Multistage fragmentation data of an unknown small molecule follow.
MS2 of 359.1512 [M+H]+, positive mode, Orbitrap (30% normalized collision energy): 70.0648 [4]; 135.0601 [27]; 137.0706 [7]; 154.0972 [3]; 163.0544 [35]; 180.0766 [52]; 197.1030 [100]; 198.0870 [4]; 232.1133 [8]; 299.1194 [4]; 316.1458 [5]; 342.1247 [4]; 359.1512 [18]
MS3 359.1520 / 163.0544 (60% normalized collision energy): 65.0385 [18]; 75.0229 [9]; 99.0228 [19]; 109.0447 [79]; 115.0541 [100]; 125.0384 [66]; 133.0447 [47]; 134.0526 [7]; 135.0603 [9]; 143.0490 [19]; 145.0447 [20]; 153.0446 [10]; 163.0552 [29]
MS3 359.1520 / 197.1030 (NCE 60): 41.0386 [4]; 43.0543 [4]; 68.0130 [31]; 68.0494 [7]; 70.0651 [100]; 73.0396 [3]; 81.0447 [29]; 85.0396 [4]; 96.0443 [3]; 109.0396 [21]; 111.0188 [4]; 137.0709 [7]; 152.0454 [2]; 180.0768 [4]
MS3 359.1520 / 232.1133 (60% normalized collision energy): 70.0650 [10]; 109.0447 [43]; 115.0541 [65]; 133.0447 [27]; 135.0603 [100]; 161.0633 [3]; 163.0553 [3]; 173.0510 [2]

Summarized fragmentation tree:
C18H20FN4O3+, minus C10H7FO gives C8H13N4O2+
C18H20FN4O3+, minus C4H5N3O2 gives C14H15FNO+
Question: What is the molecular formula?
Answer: C18H19FN4O3
Question: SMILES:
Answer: O=C(CC=Cc1ccccc1F)NC1CCN(c2cc(=O)[nH]c(=O)[nH]2)C1
